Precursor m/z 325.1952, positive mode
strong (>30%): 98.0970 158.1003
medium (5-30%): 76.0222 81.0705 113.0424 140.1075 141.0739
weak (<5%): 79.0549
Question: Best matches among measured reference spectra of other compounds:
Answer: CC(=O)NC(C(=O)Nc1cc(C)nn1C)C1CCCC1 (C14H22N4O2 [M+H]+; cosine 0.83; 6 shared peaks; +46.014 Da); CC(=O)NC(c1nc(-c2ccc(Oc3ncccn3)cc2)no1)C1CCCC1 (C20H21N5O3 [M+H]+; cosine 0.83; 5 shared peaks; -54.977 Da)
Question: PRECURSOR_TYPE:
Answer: [M+H]+
Question: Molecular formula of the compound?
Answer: C17H28N2O2S
Question: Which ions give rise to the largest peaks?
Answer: 158.1003 C8H16NS+, 141.0739 C8H13S+, 140.1075 C8H14NO+, 98.0970 C6H12N+, 81.0705 C6H9+
Question: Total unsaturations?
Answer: 5
Question: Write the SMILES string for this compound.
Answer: CC(=O)NC(CC1CCC1)C(=O)N1CCSC2CCCCC21
Question: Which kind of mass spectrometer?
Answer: Bruker timsTOF Pro 2
Question: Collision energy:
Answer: 40 eV
Question: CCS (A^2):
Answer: 179.9
